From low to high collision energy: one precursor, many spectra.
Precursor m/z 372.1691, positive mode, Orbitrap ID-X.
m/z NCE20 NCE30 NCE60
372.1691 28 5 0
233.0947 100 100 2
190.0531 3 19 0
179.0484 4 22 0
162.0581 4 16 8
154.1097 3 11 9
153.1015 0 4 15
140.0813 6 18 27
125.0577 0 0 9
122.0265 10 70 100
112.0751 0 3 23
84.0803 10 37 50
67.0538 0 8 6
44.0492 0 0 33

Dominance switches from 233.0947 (C9H17N2O3S+) to 122.0265 (C3H8NO2S+) across the collision energy range.
Which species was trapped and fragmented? [M+H]+
Note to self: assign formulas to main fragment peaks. 233.0947 C9H17N2O3S+; 190.0531 C7H12NO3S+; 179.0484 C5H11N2O3S+; 153.1015 C8H13N2O+; 140.0813 C6H10N3O+; 122.0265 C3H8NO2S+; 112.0751 C6H10NO+; 84.0803 C5H10N+
Which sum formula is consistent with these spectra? C15H25N5O4S
What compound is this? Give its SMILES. CN(C)c1nccnc1OC1CCCN(C(=O)CN(C)S(C)(=O)=O)C1
